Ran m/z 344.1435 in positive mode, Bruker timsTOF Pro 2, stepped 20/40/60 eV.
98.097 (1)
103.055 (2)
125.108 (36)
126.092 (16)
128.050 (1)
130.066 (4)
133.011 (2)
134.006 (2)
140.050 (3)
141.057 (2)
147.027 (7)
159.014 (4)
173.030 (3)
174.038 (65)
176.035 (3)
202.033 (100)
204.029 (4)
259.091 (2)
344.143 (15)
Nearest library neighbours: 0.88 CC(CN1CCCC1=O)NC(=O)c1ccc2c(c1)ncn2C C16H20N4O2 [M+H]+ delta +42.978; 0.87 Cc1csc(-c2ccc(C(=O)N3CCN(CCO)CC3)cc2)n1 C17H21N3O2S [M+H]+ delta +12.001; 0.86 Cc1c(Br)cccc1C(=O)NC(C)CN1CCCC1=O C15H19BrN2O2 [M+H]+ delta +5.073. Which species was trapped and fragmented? [M+H]+. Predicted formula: C18H21N3O2S. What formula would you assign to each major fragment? 202.033 C11H8NOS+; 174.038 C10H8NS+; 125.108 C7H13N2+. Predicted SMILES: N1(CC(C)NC(=O)c2ccc(-c3nc(C)cs3)cc2)CCCC1=O.
